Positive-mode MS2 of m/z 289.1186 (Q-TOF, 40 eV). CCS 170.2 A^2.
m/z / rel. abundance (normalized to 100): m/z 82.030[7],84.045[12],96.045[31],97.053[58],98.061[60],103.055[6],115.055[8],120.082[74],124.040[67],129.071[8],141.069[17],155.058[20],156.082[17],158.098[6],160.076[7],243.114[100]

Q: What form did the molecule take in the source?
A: [M+H]+
Q: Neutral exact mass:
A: 288.1110
Q: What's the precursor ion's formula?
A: C15H17N2O4+
Q: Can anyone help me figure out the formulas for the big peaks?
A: 243.114 C14H15N2O2+; 124.040 C6H6NO2+; 120.082 C8H10N+; 115.055 C9H7+; 98.061 C5H8NO+; 97.053 C5H7NO+; 96.045 C5H6NO+; 84.045 C4H6NO+
Q: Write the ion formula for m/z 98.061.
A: C5H8NO+
Q: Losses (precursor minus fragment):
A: CH2O2 (formic acid (or H2O + CO)) to 243.114
Q: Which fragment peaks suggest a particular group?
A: 120.082 = phenylalanine immonium
Q: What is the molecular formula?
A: C15H16N2O4
Q: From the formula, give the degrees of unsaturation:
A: 9
Q: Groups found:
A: carboxylic acid, amide, benzene ring
Q: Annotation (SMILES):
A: Cc1nc(C)c(C(=O)NC(Cc2ccccc2)C(=O)O)o1
